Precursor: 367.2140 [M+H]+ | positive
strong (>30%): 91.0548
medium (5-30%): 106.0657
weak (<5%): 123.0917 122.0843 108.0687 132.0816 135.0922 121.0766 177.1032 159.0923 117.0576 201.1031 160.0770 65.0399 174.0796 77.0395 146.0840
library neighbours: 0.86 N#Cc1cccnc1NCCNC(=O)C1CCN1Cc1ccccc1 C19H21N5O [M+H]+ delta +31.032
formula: C21H26N4O2
precursor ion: C21H27N4O2+
fragments: 123.0917 C7H11N2+; 122.0843 C7H10N2+; 108.0687 C6H8N2+; 106.0657 C7H8N+; 91.0548 C7H7+
smiles: CC(=O)Nc1ccc(NC(=O)C2CN(Cc3ccccc3)CC2N)cc1C
name: 4-amino-1-benzyl-N-(4-acetamido-3-methylphenyl)pyrrolidine-3-carboxamide
instrument: Bruker timsTOF Pro 2
collision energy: 60 eV
